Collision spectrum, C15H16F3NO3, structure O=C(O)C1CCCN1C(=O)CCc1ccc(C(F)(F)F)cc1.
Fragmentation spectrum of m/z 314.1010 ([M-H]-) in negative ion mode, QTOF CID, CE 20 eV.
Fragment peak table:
> 114.0555  100.0 C5H8NO2-
> 171.0420  2.4 C9H6F3-
> 199.0381  5.4 C10H6F3O-
> 230.0987  2.4 C14H13FNO-
> 250.1046  12.4 C14H14F2NO-
> 270.1110  6.8 C14H15F3NO-
> 296.0898  2.8 C15H13F3NO2-
> 314.1011  78.4 C15H15F3NO3-
CCS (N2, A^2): 242.5
